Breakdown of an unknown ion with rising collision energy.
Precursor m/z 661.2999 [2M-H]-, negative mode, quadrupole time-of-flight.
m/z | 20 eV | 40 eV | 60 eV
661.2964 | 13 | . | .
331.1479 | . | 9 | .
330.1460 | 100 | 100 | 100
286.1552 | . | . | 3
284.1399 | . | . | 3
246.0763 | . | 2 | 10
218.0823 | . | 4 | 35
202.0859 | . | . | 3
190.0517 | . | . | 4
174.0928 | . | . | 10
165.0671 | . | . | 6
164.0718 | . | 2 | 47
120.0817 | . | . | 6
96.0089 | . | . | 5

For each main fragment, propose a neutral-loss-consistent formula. 330.1460 C17H20N3O4-, 218.0823 C12H12NO3-, 164.0718 C9H10NO2-
Which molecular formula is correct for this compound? C17H21N3O4
Assigned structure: CC(C)c1noc(CCC(=O)Nc2cccc(CCC(=O)O)c2)n1
Which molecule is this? 3-(3-{3-[3-(propan-2-yl)-1,2,4-oxadiazol-5-yl]propanamido}phenyl)propanoic acid
